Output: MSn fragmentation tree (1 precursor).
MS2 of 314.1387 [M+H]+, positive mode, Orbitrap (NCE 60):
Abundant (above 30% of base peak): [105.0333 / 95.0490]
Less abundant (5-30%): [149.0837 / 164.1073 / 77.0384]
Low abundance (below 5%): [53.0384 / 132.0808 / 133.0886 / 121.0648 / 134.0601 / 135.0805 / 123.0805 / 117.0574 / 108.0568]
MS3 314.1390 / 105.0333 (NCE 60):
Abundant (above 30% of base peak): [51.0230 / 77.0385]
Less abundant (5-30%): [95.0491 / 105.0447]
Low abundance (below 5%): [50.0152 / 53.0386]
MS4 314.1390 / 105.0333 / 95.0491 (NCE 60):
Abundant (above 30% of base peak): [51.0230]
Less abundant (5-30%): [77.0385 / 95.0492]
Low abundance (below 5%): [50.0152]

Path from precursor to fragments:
C18H20NO4+, minus C11H15NO3 gives C7H5O+
Formula	C18H19NO4
Smiles	COc1ccccc1CC(C(=O)O)N(C)C(=O)c1ccccc1
